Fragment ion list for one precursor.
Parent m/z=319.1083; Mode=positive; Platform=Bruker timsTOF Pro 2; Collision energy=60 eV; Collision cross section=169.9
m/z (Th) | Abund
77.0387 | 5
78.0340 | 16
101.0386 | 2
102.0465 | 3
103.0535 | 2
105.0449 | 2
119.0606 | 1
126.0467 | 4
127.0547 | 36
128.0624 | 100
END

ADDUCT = [M+H]+
NEUTRAL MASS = 318.1004
PRECURSOR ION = C19H15N2O3+
FRAGMENTS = 128.0624 C10H8+; 127.0547 C10H7+; 126.0467 C10H6+; 102.0465 C8H6+; 77.0387 C6H5+
DIAGNOSTIC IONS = 77.0387 = phenyl
FORMULA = C19H14N2O3
RDBE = 14
GROUPS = ester, benzene ring, pyridine, pyrimidine, alkyne
SMILES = O=C(OCCC#Cc1ccccc1)c1cnc2ccccn2c1=O
NAME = 4-phenylbut-3-yn-1-yl 4-oxo-4H-pyrido[1,2-a]pyrimidine-3-carboxylate
